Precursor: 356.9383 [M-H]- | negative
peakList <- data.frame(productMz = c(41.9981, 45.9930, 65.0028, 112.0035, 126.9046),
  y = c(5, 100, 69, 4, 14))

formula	C11H7IN2O4
fragments	126.9046 I-; 112.0035 C4H2NO3-; 65.0028 C4HO-; 45.9930 NO2-; 41.9981 CNO-
smiles	c1cc([N+](=O)[O-])oc1C(=O)Nc1ccc(I)cc1
instrument	Orbitrap ID-X
collision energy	60% (normalized)
